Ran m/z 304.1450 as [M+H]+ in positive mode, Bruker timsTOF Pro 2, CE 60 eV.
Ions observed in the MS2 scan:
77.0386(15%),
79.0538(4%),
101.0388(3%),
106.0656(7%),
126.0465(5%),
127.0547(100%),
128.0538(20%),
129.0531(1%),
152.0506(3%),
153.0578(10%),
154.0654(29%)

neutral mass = 303.1372
precursor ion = C19H18N3O+
fragments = 154.0654 C11H8N+, 153.0578 C11H7N+, 152.0506 C11H6N+, 106.0656 C7H8N+, 79.0538 C6H7+, 77.0386 C6H5+
diagnostic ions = 77.0386 = phenyl
formula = C19H17N3O
rdbe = 13
groups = amide, benzene ring, pyridine
smiles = Cc1ccnc(CNC(=O)c2cncc(-c3ccccc3)c2)c1
